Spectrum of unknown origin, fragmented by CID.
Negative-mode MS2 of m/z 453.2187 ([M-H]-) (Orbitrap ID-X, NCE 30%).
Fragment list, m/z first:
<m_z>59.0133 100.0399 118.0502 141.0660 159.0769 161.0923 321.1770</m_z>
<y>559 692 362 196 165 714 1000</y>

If [M-H]- is correct, the neutral compound is 453.2187 + 1.0073 = 454.2260 Da.
73 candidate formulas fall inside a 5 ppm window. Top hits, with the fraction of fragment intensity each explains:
C14H34N10O3S2 +0.7 ppm, 100%
C19H28F2N8O3 +1.6 ppm, 100%
C17H34N4O10 -3.3 ppm, 100%
Coverage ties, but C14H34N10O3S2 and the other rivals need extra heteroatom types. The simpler C17H34N4O10 is right (-3.3 ppm; RDBE 3).
Fragment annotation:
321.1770 C12H25N4O6-, loss of an anhydropentose (C5H8O4)
161.0923 C6H13N2O3-, loss of C11H20N2O7
159.0769 C6H11N2O3-, loss of C11H22N2O7
141.0660 C6H9N2O2-, loss of C11H24N2O8
118.0502 C4H8NO3-, loss of C13H25N3O7
100.0399 C4H6NO2-, loss of C13H27N3O8
59.0133 C2H3O2-, loss of C15H30N4O8; acetate or sugar cross-ring ion
Compound: ribostamycin. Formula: C17H34N4O10. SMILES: C1(O)C(CO)OC(OC2C(O)C(N)CC(N)C2OC2OC(CN)C(O)C(O)C2N)C1O.
Natural-product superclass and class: Carbohydrates > Polyols
